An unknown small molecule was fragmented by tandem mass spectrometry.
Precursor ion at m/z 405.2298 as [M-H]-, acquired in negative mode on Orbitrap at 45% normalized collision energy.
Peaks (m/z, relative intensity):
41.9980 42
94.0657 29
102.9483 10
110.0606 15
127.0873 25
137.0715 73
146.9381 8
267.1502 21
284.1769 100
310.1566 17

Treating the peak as [M-H]- leaves a neutral of 405.2298 + 1.0073 = 406.2371 Da.
5 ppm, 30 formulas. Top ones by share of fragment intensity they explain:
C24H30N4O2 +0.5 ppm, 95%
C14H28F2N10O2 +1.5 ppm, 95%
C16H34N6O4S +2.1 ppm, 95%
C21H31FN4O3 -2.3 ppm, 95%
Tie-break: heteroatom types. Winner C24H30N4O2 (+0.5 ppm, RDBE 12); runner-up C14H28F2N10O2 needs more element kinds.
Which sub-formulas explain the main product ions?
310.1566 C18H20N3O2-, loss of C6H9N
284.1769 C17H22N3O-, loss of C7H7NO
267.1502 C17H19N2O-, loss of C7H10N2O
137.0715 C7H9N2O-, loss of C17H20N2O
127.0873 C6H11N2O-, loss of C18H18N2O
110.0606 C6H8NO-, loss of C18H21N3O
94.0657 C6H8N-, loss of C18H21N3O2
41.9980 CNO-, loss of C23H29N3O; cyanate
Fragment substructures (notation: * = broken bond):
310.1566 *C(=O)N1CCCC(C(=O)NCCc2c[nH]c3ccc(C)cc23)C1
284.1769 *N1CCCC(C(=O)NCCc2c[nH]c3ccc(C)cc23)C1
267.1502 *CCCC(C*)C(=O)NCCc1c[nH]c2ccc(C)cc12
137.0715 *N(*)C(=O)c1[nH]c(C)cc1C
It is 1-(3,5-DIMETHYL-1H-PYRROLE-2-CARBONYL)-N-[2-(5-METHYL-1H-INDOL-3-YL)ETHYL]PIPERIDINE-3-CARBOXAMIDE, C24H30N4O2; SMILES string Cc1ccc2[nH]cc(CCNC(=O)C3CCCN(C(=O)c4[nH]c(C)cc4C)C3)c2c1.
This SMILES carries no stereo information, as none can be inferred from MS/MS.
